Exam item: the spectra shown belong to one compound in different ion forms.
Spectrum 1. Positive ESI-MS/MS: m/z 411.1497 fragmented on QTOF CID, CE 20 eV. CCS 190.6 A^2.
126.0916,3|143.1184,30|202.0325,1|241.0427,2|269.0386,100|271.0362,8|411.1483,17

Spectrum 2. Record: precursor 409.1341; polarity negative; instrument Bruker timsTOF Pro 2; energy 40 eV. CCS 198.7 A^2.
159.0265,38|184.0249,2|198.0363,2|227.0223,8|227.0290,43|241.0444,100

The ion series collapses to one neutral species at 410.1424 from 411.1497 as [M+H]+; 410.1414 from 409.1341 as [M-H]-.
FORMULA: C21H22N4O3S
FRAGMENTS: from the [M+H]+ precursor, 269.0386 C14H9N2O2S+, 143.1184 C7H15N2O+
SMILES: O=C(COc1ncnc2scc(-c3ccccc3)c12)NCCCN1CCCC1=O
